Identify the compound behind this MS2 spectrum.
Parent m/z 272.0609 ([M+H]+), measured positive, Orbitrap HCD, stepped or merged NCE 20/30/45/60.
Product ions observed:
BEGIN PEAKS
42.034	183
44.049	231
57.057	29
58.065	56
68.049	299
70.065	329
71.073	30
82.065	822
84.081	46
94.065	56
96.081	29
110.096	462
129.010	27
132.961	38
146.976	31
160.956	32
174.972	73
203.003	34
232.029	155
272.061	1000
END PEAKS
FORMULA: C13H15Cl2NO
SMILES: C#CCN(C)CCCOc1ccc(Cl)cc1Cl
NAME: Clorgiline
